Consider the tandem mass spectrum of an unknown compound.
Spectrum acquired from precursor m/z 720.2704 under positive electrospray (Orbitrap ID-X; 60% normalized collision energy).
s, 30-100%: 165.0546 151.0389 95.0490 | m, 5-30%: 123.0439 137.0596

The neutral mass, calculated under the [M+NH4]+ assumption, is 720.2704 - 18.0338 = 702.2366 Da.
Filtering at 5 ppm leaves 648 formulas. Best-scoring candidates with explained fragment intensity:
C44H34N2O7 0.0 ppm, 100%
C29H38N10O7S2 -0.1 ppm, 100%
C31H42O18 -0.8 ppm, 100%
Coverage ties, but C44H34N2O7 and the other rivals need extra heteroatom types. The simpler C31H42O18 is right (-0.8 ppm; RDBE 11).
Given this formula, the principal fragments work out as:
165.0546 C9H9O3+, loss of C22H37NO15
151.0389 C8H7O3+, loss of C23H39NO15
137.0596 C8H9O2+, loss of C23H37NO16
123.0439 C7H7O2+, loss of C24H39NO16
95.0490 C6H7O+, loss of C25H39NO17
Substructures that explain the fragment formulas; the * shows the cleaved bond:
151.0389 *OCCc1ccc(O)c(O)c1
137.0596 *CCc1ccc(O)c(O)c1
123.0439 *Cc1ccc(O)c(O)c1
Based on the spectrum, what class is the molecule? Lipids and lipid-like molecules / Saccharolipids
Usual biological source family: Oleaceae
Which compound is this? Neonuezhenide, C31H42O18, SMILES CC=C1C(OC2OC(CO)C(O)C(O)C2O)OC=C(C(=O)OC)C1CC(=O)OCC1OC(OCCc2ccc(O)c(O)c2)C(O)C(O)C1O.
